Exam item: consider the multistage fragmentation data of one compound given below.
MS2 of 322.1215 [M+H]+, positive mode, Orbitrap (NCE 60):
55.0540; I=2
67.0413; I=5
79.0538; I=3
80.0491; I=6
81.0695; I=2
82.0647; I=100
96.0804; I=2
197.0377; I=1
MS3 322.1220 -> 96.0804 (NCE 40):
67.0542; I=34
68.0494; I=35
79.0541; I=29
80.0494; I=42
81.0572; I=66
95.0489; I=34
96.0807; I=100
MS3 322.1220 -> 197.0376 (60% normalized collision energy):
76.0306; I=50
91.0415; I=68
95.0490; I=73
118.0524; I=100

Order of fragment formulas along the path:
C15H20N3O3S+ -(C9H10N2O3S)-> C6H10N+
C15H20N3O3S+ -(C7H11NO)-> C8H9N2O2S+
formula	C15H19N3O3S
smiles	CS(=O)(=O)c1ccc(-c2noc(CCC3CCNC3)n2)cc1
